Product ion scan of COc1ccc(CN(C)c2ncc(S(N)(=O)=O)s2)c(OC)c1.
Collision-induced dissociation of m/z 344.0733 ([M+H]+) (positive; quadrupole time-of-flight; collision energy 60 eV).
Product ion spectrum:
<peaks>
121.0652 <100>
91.0546 <71>
77.0388 <35>
78.0465 <15>
151.0760 <12>
106.0416 <9>
65.0388 <4>
</peaks>
Ion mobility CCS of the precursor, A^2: 177.0
